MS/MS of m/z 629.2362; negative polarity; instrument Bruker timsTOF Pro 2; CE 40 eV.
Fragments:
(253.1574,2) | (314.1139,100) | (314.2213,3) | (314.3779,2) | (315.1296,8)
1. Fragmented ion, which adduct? [2M-H]-
2. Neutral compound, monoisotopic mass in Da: 315.1219
3. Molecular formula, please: C16H17N3O4
4. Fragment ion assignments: 314.1139 C16H16N3O4-
